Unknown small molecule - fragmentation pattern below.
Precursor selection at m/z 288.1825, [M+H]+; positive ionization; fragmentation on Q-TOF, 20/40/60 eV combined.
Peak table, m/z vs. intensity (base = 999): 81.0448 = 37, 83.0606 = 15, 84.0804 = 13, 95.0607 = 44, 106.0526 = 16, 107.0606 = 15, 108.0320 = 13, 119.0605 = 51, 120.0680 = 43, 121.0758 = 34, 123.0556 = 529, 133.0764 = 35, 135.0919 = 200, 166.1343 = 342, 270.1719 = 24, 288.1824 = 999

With [M+H]+ as the ion type, we get M = 288.1825 - 1.0073 = 287.1752.
Within 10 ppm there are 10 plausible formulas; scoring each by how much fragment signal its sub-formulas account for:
C12H22FN5O2 -1.8 ppm, 93%
C15H21N5O +2.1 ppm, 99%
C13H26N3O2P -3.6 ppm, 91%
Best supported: C15H21N5O, mass error +2.1 ppm, RDBE 8.
Explaining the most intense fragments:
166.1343 C9H16N3+, loss of C6H6N2O
135.0919 C8H11N2+, loss of C7H11N3O
123.0556 C6H7N2O+, loss of C9H15N3
120.0680 C7H8N2+, loss of C8H14N3O
119.0605 C7H7N2+, loss of C8H15N3O
95.0607 C5H7N2+, loss of C10H15N3O
81.0448 C4H5N2+, loss of C11H17N3O
Fragmentation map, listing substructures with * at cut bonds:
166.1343 *N(C)CC1CCc2nccn2C1
135.0919 *CC1CCc2nccn2C1
123.0556 *C(=O)c1cc(CC)n[nH]1
120.0680 *C1CCc2nccn2C1
Match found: C15H21N5O / CCc1cc(C(=O)N(C)CC2CCc3nccn3C2)[nH]n1
